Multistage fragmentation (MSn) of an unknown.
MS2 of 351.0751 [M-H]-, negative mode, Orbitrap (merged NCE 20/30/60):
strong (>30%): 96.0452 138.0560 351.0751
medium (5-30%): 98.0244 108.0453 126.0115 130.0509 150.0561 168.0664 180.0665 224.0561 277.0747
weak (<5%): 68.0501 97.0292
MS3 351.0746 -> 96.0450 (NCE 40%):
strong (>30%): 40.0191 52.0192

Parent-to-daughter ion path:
C16H16ClN2O5- -(C11H10ClNO4)-> C5H6NO-
Assigned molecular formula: C16H17ClN2O5. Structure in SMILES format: O=C(NC1(C(=O)O)CCOC1)C1CC(=O)N(c2ccccc2Cl)C1.
